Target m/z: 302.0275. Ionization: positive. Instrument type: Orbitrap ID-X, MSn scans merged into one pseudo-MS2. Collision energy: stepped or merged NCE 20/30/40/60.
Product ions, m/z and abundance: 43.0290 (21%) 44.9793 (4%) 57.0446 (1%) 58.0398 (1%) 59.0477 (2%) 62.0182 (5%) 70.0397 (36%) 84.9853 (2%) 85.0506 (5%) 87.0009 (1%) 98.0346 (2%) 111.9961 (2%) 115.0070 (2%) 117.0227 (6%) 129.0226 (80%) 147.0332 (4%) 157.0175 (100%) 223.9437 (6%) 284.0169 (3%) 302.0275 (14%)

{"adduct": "[M+H]+", "neutral_mass": "301.0200", "precursor_ion": "C10H10ClFN5OS+", "fragments": "157.0175 C4H5N4OS+, 117.0227 C2H5N4S+, 70.0397 C2H4N3+", "formula": "C10H9ClFN5OS", "rdbe": "8", "class": "Benzenoids > Benzene and substituted derivatives > Anilides", "groups": "amide; thioether; benzene ring; aryl fluoride; aryl chloride", "smiles": "Nc1nc(SCC(=O)Nc2ccc(F)c(Cl)c2)n[nH]1"}
